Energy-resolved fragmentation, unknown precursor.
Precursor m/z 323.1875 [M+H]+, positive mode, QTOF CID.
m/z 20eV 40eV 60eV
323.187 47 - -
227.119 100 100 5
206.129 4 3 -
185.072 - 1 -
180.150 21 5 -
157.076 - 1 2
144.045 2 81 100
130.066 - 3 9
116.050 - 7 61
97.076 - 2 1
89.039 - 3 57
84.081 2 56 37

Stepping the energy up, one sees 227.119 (C14H15N2O+) lose its lead to 144.045 (C9H6NO+).
fragments: 227.119 C14H15N2O+, 180.150 C10H18N3+, 144.045 C9H6NO+, 116.050 C8H6N+, 84.081 C5H10N+
formula: C19H22N4O
smiles: c1cccc2[nH]c(C(=O)N3CCCC3Cn3nc(C)cc3C)cc12
